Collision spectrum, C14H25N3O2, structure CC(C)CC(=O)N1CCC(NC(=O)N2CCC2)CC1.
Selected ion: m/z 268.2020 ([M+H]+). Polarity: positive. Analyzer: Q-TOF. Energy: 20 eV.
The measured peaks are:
# Peak m/z	RA
211.145	100
127.087	42
268.202	21
184.145	17
84.081	5
167.155	4
168.140	4
84.045	4
